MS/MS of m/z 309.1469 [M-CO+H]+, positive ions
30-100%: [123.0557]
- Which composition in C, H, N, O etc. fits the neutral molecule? C16H21ClN4O2
- Candidate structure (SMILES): CC1CC1N1CC(Nc2ncc(C(=O)N(C)C)cc2Cl)CC1=O
- Name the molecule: 5-chloro-N,N-dimethyl-6-{[1-(2-methylcyclopropyl)-5-oxopyrrolidin-3-yl]amino}pyridine-3-carboxamide
- Instrument: Bruker timsTOF Pro 2
- Energy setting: 60 eV
- Collision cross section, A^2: 178.0
